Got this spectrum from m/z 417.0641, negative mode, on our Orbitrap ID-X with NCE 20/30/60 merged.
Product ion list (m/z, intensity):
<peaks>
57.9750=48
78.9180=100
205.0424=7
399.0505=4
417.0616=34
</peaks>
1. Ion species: [M-H]-
2. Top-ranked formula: C20H23BrN2OS
3. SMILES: CN(Cc1ccccc1)C(=S)NC(=O)c1ccc(C(C)(C)C)c(Br)c1
